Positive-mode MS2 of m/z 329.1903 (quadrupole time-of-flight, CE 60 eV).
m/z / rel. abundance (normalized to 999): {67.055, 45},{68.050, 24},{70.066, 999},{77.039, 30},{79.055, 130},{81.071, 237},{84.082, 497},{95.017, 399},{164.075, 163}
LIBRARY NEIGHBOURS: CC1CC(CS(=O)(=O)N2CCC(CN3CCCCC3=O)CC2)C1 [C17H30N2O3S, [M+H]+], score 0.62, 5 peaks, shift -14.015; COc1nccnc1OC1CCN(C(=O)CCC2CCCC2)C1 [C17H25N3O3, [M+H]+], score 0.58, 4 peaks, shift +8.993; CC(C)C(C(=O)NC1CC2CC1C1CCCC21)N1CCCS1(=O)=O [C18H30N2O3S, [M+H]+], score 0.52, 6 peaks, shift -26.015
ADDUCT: [M+H]+
NEUTRAL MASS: 328.1821
FORMULA: C16H28N2O3S
DIAGNOSTIC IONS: 70.066 = pyrrolinium (proline/pyrrolidine immonium)
SMILES: CS(=O)(=O)CC1CCCN1C(=O)NC1CCCC(C2CC2)C1
NAME: (2R)-N-[(1RS,3SR)-3-cyclopropylcyclohexyl]-2-(methanesulfonylmethyl)pyrrolidine-1-carboxamide
